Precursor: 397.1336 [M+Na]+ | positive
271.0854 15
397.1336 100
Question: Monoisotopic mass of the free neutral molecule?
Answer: 374.1442
Question: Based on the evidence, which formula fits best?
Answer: C20H20F2N2O3
Question: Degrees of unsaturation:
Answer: 11
Question: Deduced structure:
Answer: O=C(NOCc1ccc(F)cc1)C1CCCN(C(=O)c2ccc(F)cc2)C1
Question: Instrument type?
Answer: Orbitrap ID-X
Question: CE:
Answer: 20% (normalized)
